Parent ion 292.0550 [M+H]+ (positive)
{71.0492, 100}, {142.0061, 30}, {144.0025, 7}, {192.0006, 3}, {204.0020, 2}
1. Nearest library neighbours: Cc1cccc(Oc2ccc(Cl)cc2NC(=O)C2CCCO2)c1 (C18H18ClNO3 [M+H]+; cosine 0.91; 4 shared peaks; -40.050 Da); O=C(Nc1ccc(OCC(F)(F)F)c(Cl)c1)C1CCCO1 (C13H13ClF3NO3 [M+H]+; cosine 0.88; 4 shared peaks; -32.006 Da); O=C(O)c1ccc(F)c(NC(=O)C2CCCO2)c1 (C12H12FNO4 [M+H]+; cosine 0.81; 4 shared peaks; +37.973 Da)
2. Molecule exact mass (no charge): 291.0474
3. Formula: C12H12ClF2NO3
4. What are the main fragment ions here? 71.0492 C4H7O+
5. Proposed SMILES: O=C(Nc1ccc(OC(F)F)c(Cl)c1)C1CCCO1
6. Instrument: Bruker timsTOF Pro 2
7. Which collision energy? 40 eV
8. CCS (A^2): 163.1
